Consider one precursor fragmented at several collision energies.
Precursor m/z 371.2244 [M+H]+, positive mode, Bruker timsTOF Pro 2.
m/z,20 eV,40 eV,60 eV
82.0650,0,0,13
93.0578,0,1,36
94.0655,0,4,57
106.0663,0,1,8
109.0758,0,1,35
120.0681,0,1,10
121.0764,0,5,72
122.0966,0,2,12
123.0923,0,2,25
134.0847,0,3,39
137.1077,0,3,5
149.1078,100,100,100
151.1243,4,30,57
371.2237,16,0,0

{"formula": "C21H27FN4O", "smiles": "C(c1ccc(N(C)CC)nc1)N1CCC(C(=O)Nc2ccc(F)cc2)CC1"}
